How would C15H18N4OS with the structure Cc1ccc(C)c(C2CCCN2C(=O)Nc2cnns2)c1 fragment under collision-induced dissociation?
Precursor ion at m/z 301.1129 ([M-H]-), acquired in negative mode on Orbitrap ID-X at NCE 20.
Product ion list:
30-100%:
41.9981, 70.9831, 301.1126
5-30%:
57.9753, 71.9909, 99.0019, 99.9859, 114.9968, 230.1006, 239.1186, 273.1064
0-5%:
59.9909, 81.0090, 245.1118
